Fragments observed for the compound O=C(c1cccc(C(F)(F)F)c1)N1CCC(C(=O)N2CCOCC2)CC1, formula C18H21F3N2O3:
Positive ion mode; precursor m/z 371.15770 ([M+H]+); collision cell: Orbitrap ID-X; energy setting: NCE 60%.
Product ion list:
Ion m/z: 70.06524 88.07587 145.02657 163.03726 173.02168 202.04839
I: 22 129 132 45 999 21
ion: [C4H8N+] [C4H10NO+] [C7H4F3+] - [C8H4F3O+] [C9H7F3NO+]
